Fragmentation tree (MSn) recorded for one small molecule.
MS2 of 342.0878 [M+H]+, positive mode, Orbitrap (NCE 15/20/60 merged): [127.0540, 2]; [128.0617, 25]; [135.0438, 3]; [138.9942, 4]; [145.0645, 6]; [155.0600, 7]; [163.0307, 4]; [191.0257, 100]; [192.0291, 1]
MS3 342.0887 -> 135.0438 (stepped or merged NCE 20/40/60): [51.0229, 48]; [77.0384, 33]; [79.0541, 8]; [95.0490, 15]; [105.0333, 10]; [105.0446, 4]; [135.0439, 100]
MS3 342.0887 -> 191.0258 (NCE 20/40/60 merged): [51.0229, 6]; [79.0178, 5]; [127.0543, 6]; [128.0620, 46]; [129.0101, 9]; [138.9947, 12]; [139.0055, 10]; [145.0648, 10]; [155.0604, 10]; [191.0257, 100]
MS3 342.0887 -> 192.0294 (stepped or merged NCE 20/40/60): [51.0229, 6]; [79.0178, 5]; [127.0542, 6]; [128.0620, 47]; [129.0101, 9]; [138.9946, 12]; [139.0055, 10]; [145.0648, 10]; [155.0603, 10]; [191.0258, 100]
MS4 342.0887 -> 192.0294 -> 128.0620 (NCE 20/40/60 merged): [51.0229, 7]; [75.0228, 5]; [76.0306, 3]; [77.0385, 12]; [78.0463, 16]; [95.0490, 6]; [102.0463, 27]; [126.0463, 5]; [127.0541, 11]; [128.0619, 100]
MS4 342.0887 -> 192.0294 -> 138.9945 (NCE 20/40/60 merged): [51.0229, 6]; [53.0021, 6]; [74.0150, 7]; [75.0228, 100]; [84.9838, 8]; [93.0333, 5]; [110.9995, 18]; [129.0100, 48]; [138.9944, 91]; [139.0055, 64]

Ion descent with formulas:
C19H17ClNO3+ -(C11H10ClNO)-> C8H7O2+
C19H17ClNO3+ -(C8H9NO2)-> C11H8ClO+
Formula: C19H16ClNO3
Smiles: Clc1cccc(-c2ccc(CNCc3ccc4c(c3)OCO4)o2)c1
